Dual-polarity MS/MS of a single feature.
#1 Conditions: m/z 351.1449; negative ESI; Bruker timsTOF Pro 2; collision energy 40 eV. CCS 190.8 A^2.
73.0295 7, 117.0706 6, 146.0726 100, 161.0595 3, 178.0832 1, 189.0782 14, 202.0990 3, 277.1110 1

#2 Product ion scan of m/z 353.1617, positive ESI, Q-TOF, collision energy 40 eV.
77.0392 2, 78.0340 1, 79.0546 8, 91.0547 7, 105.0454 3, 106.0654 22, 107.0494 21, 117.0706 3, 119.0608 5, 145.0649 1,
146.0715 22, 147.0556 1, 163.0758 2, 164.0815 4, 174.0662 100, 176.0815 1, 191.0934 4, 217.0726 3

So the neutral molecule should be 352.1522 from 351.1449 as [M-H]-, 352.1544 from 353.1617 as [M+H]+.
formula	C19H20N4O3
fragments	from the [M+H]+ precursor, 174.0662 C9H8N3O+; 146.0715 C8H8N3+; 106.0654 C7H8N+; 91.0547 C7H7+; 79.0546 C6H7+
smiles	Cc1cc2ncc(C(=O)NC(c3ccccc3)C(C)C(=O)O)c(C)n2n1
